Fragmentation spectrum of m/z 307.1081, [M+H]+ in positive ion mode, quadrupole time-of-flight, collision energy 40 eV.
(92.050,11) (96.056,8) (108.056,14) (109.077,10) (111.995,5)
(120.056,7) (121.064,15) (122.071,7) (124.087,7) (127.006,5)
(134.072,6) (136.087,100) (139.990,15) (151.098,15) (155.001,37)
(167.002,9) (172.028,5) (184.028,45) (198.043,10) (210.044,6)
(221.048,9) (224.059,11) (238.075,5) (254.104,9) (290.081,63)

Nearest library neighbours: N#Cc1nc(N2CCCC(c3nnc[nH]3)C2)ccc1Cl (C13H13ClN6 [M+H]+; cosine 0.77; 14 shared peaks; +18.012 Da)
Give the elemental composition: C13H15ClN6O
What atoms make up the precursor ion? C13H16ClN6O+
Parent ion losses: H3N (ammonia) to 290.081
Suggested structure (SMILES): NC(=O)c1cnc(N2CCCC(c3nnc[nH]3)C2)c(Cl)c1
